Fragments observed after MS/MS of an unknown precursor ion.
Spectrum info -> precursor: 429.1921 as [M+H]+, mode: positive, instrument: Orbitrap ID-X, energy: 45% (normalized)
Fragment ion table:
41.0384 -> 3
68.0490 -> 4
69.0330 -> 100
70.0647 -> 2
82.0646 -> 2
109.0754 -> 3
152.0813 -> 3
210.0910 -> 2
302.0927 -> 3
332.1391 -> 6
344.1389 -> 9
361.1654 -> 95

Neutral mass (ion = [M+H]+): 429.1921 - 1.0073 = 428.1848 Da.
There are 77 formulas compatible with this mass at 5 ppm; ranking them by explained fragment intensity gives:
C25H24N4O3 0.0 ppm, 100%
C15H22F2N10O3 +0.9 ppm, 100%
C17H28N6O5S +1.5 ppm, 100%
C18H24N10OS -1.6 ppm, 100%
Equal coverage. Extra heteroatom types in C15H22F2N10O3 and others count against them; C25H24N4O3 stands (0.0 ppm, RDBE 16).
Going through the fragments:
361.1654 C21H21N4O2+, loss of C4H4O
344.1389 C21H18N3O2+, loss of C4H7NO
332.1391 C20H18N3O2+, loss of C5H7NO
152.0813 C7H10N3O+, loss of C18H15NO2
69.0330 C4H5O+, loss of C21H20N4O2
68.0490 C4H6N+, loss of C21H19N3O3
Cleaved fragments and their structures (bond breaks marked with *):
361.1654 *N1CCC(Cc2n[nH]c(=O)n2-c2ccc(-c3ccc4occc4c3)cc2)C1
344.1389 *CCC(C*)Cc1n[nH]c(=O)n1-c1ccc(-c2ccc3occc3c2)cc1
69.0330 *C(=O)C1CC1
68.0490 *C1CCN(*)C1
Predicted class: Benzofurans / Phenylbenzofurans
Assigned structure O=C(C1CC1)N1CCC(Cc2n[nH]c(=O)n2-c2ccc(-c3ccc4occc4c3)cc2)C1; molecular formula C25H24N4O3.
